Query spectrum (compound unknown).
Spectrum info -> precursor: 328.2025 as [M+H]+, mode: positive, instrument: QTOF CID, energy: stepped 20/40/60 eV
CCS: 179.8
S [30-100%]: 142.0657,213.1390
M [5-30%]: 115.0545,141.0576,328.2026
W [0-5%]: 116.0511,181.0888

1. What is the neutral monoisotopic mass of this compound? 327.1947
2. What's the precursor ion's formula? C19H26N3O2+
3. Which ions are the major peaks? 213.1390 C14H17N2+, 142.0657 C10H8N+, 141.0576 C10H7N+
4. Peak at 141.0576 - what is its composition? C10H7N+
5. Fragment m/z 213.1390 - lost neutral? C5H9NO2
6. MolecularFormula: C19H25N3O2
7. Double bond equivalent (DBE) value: 9
8. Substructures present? amide, secondary amine, benzene ring, pyridine, morpholine
9. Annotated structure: CC(C)C(NCc1cccc2cccnc12)C(=O)N1CCOCC1
